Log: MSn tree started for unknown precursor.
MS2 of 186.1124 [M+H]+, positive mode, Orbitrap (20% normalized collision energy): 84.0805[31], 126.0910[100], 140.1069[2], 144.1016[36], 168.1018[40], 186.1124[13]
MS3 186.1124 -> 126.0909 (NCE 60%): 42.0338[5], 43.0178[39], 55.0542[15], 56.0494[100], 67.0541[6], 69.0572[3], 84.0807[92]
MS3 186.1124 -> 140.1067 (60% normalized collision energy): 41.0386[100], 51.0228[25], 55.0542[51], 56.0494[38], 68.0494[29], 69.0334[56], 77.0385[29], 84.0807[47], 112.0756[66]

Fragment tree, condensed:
C9H16NO3+ -(C2H4O2)-> C7H12NO+
C9H16NO3+ -(CH2O2)-> C8H14NO+
Composition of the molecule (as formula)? C9H15NO3
Compound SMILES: C(=O)(O)CC1CCCCN1C(C)=O
Compound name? 1-Acetyl-2-piperidineacetic Acid
